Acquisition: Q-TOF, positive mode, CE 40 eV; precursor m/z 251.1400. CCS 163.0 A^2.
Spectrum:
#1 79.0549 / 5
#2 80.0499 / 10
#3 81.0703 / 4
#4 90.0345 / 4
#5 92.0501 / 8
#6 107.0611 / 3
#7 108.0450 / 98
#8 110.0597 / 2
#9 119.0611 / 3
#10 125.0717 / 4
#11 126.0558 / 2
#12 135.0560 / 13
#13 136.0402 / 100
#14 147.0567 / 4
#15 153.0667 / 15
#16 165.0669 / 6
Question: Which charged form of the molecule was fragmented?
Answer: [M+H]+
Question: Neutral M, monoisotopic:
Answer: 250.1317
Question: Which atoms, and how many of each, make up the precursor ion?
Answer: C13H19N2O3+
Question: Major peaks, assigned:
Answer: 153.0667 C7H9N2O2+, 136.0402 C7H6NO2+, 108.0450 C6H6NO+
Question: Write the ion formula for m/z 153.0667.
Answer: C7H9N2O2+
Question: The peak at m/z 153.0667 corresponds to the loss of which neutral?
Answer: C6H10O
Question: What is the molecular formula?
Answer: C13H18N2O3
Question: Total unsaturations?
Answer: 6
Question: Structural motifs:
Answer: amide, phenol, pyridine
Question: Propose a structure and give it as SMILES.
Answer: Cc1cc(C(=O)NCC2CCCOC2)cc(O)n1
